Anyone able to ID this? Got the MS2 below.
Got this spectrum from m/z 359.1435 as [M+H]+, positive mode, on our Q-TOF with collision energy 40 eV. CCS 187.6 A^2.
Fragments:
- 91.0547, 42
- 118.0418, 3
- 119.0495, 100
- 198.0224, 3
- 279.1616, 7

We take [M+H]+, so the intact neutral weighs 359.1435 - 1.0073 = 358.1362 Da.
Only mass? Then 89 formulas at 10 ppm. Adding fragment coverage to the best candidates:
C19H20ClFN4 +0.5 ppm, 100%
C19H22N2O3S +3.1 ppm, 100%
C17H19FN6S -3.8 ppm, 100%
Coverage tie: C19H22N2O3S and C19H20ClFN4. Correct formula C19H22N2O3S, mass error +3.1 ppm, RDBE 10.
Given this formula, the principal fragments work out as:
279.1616 C19H21NO+, loss of H2NO2S
119.0495 C8H7O+, loss of C11H16N2O2S
91.0547 C7H7+, loss of C12H16N2O3S; benzyl/tropylium
Top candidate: [3-(4-phenylpiperidine-1-carbonyl)phenyl]methanesulfonamide, C19H22N2O3S, SMILES NS(=O)(=O)Cc1cccc(C(=O)N2CCC(c3ccccc3)CC2)c1
